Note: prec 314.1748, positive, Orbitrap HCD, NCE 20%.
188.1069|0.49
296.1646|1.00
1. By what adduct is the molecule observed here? [M+H]+
2. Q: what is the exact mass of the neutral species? 313.1678
3. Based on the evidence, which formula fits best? C19H23NO3
4. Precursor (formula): C19H24NO3+
5. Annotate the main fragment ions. 296.1646 C19H22NO2+, 188.1069 C12H14NO+
6. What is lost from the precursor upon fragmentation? H2O (water) to 296.1646
7. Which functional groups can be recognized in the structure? alcohol, methoxy, secondary amine, benzene ring, pyrrolidine
8. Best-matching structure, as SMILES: N1CCCC1C(O)(c1ccc(OC)cc1)c1ccc(OC)cc1
